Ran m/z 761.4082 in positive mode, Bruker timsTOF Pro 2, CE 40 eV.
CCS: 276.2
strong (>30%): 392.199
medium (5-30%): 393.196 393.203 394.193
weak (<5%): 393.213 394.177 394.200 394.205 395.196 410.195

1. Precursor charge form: [2M+Na]+
2. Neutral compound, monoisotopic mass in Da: 369.2086
3. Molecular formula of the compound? C18H31N3O3S
